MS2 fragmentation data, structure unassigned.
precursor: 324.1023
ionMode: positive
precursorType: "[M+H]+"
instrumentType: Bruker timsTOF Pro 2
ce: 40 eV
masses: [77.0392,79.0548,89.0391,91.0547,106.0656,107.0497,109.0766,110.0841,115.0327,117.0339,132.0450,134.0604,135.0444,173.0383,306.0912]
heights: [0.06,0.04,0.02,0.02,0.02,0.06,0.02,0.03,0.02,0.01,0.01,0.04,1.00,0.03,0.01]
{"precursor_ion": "C14H18N3O4S+", "fragments": "135.0444 C8H7O2+, 134.0604 C8H8NO+, 110.0841 C6H10N2+, 107.0497 C7H7O+, 79.0548 C6H7+, 77.0392 C6H5+", "diagnostic_ions": "77.0392 = phenyl", "formula": "C14H17N3O4S", "smiles": "CCn1cc(S(=O)(=O)NCc2cccc(C(=O)O)c2)nc1C"}
